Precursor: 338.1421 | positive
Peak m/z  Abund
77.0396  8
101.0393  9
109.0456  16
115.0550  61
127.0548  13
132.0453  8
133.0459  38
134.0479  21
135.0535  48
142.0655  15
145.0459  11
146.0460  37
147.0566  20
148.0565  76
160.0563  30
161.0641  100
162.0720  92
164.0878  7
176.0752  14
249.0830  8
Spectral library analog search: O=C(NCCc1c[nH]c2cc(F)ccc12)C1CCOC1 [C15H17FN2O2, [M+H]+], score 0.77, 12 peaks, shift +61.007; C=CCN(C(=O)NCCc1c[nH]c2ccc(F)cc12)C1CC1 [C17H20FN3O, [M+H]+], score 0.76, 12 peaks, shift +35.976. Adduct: [M+H]+. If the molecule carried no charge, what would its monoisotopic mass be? 337.1339. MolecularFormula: C18H16FN5O. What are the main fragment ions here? 162.0720 C10H9FN+; 161.0641 C10H8FN+; 160.0563 C10H7FN+; 148.0565 C9H7FN+; 133.0459 C9H6F+. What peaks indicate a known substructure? 109.0456 = fluorobenzyl. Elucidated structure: O=C(Cn1nnc2ccccc21)NCCc1c[nH]c2ccc(F)cc12. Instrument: Bruker timsTOF Pro 2. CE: 60 eV. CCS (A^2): 172.3.
